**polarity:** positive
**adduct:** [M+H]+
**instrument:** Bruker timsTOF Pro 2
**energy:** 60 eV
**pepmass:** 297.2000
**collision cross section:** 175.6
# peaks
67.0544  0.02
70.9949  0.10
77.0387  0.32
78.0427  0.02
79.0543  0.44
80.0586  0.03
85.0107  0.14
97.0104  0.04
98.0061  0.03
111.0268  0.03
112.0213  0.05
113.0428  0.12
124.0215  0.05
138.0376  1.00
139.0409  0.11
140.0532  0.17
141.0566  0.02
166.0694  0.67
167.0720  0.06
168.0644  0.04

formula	C16H28N2OS
smiles	C(C)(C)CCC(CO)NC(C)c1nc2c(s1)CCCC2
